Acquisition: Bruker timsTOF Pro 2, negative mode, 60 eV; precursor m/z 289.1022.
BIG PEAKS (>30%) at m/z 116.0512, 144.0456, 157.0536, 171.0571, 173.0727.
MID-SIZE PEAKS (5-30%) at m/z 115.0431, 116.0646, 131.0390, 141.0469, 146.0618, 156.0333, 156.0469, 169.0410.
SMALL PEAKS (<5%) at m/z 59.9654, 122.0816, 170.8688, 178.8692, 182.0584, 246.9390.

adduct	[M-H]-
candidate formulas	C23H14 (-0.3 ppm), C15H18N2O2S (+2.0 ppm), C10H19ClN6S (+4.9 ppm), C11H18N2O7 (-6.6 ppm), C17H16F2O2 (-8.1 ppm); 37 CHNOPSFCl formulas within 10 ppm
formula	C15H18N2O2S
fragments	173.0727 C10H9N2O-, 171.0571 C10H7N2O-, 157.0536 C10H7NO-, 144.0456 C9H6NO-, 116.0512 C8H6N-
groups	amide, thioether, benzene ring, pyridine
smiles	CSC(C)CC(=O)NCc1cc(=O)[nH]c2ccccc12
